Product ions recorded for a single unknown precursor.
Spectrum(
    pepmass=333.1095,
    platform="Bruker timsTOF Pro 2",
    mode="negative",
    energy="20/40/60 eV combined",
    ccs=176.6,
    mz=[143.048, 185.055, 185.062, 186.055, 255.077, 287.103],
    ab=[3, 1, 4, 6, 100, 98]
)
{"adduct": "[M+HCOO]-", "formula": "C15H16N2O4", "groups": "amide; methoxy; benzene ring; furan", "smiles": "c1ccc(-c2ccoc2)cc1C(=O)NC(COC)C(N)=O"}
